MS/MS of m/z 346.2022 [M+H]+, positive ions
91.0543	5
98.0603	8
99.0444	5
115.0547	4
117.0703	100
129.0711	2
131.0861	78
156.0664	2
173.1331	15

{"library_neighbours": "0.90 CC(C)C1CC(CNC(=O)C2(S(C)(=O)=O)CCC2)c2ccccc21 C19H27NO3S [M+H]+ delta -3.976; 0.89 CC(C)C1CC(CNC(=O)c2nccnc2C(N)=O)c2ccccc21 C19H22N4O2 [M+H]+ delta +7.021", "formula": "C20H27NO4", "fragments": "173.1331 C13H17+; 131.0861 C10H11+; 117.0703 C9H9+", "groups": "carboxylic acid, amide, benzene ring", "smiles": "CC1(C)CCc2ccccc2C(NC(=O)C2(C(=O)O)CCOCC2)C1", "instrument": "Bruker timsTOF Pro 2", "collision_energy": "40 eV", "ccs": "184.5"}
